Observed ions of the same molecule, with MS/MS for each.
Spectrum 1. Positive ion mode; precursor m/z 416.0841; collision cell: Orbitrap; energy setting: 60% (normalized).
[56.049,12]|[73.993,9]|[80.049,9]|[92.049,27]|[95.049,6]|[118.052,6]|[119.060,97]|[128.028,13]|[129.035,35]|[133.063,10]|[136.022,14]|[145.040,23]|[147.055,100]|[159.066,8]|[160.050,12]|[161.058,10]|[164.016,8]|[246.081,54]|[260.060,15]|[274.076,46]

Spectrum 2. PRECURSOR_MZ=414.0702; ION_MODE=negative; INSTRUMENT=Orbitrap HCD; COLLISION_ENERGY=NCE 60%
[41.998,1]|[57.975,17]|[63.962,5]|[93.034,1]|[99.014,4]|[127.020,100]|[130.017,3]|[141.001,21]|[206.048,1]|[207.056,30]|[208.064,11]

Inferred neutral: 415.0768 from 416.0841 as [M+H]+; 415.0775 from 414.0702 as [M-H]-
1. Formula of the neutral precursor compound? C18H17N5O3S2
2. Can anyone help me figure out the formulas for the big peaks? from the [M-H]- precursor, 141.001 C6H5O2S-, 63.962 O2S-
3. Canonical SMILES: CCc1nnc2sc(-c3ccc(OC)c(NS(=O)(=O)c4ccccc4)c3)nn12
